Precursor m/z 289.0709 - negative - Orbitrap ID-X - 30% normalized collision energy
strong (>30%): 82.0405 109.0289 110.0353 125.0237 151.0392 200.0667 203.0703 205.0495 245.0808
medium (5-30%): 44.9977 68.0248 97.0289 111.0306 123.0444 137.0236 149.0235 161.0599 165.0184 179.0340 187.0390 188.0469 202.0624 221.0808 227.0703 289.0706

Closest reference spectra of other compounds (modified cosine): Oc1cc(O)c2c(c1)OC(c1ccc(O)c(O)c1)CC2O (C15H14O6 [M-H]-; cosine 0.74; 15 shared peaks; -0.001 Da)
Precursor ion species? [M-H]-
Which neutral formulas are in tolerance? C7H17F2N4O2PS (+1.3 ppm), C12H6N10 (+1.7 ppm), C15H14O6 (-3.0 ppm), C11H16ClFN4S (+4.7 ppm); 23 CHNOPSFCl formulas within 5 ppm
Molecular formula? C15H14O6
Write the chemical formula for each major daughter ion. 245.0808 C14H13O4-; 125.0237 C6H5O3-; 109.0289 C6H5O2-
Total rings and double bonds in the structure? 9
Which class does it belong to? Flavans
Metabolite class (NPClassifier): Shikimates and Phenylpropanoids; Flavonoids; Flavan-3-ols
Tentative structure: Oc1cc(O)c2c(c1)OC(c1ccc(O)c(O)c1)C(O)C2
What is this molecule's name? (+)-catechin
